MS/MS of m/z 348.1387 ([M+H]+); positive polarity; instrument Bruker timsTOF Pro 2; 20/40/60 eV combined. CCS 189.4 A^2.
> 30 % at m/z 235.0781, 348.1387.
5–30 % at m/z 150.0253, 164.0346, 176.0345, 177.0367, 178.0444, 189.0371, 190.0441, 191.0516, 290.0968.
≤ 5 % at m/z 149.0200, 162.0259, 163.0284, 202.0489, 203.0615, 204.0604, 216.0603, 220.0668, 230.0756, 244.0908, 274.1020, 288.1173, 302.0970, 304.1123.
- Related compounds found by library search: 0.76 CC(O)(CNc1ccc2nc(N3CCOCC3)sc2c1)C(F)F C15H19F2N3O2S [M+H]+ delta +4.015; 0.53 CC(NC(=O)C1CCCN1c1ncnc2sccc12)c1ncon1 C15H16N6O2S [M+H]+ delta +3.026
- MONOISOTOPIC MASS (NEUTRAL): 347.1304
- Formulas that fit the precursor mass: C10H27ClN5O2PS (+0.8 ppm), C17H21N3O3S (+3.1 ppm), C12H22ClN7OS (+5.5 ppm), C12H26ClNO8 (-9.4 ppm); 72 CHNOPSFCl formulas within 10 ppm
- Molecular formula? C17H21N3O3S
- Molecular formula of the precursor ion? C17H22N3O3S+
- Functional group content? ester; methoxy; aniline nitrogen; benzene ring; morpholine; thiazole
- 2D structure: C1CC1C(Nc1ccc2nc(N3CCOCC3)sc2c1)C(=O)OC
